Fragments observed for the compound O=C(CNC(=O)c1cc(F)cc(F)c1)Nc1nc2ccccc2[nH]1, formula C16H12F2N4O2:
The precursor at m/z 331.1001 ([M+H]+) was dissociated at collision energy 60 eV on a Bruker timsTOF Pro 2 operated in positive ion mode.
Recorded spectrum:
92.050	25
107.061	7
113.020	53	C6H3F2+
117.045	3	C7H5N2+
118.053	5	C7H6N2+
119.060	5	C7H7N2+
134.072	100	C7H8N3+
141.015	63	C7H3F2O+
146.072	15	C8H8N3+
CCS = 179.4
